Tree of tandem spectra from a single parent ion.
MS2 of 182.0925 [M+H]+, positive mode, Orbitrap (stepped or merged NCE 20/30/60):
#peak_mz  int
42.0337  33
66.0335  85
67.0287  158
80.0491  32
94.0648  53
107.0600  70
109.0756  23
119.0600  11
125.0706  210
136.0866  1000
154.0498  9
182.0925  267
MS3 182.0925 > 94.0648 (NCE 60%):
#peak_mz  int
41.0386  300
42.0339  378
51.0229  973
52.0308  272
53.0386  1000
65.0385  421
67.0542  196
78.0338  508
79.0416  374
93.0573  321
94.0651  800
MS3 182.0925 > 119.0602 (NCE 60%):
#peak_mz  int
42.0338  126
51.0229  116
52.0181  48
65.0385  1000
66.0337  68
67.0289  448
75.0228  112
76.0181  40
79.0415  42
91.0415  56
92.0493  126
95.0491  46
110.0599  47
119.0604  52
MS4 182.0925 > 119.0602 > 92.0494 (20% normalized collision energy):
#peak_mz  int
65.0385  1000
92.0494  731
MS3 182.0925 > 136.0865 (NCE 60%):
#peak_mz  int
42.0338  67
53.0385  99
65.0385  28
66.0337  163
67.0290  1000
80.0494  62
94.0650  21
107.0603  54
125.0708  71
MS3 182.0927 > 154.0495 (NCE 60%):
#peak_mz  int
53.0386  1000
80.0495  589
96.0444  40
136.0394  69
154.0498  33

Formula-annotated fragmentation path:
C8H12N3O2+ -(CH5NO2)-> C7H7N2+ -(CHN)-> C6H6N+
C8H12N3O2+ -(CH2O2)-> C7H10N3+
Deduce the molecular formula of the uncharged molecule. C8H11N3O2
Best-matching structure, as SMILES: Cc1cc(C)nc(NCC(=O)O)n1
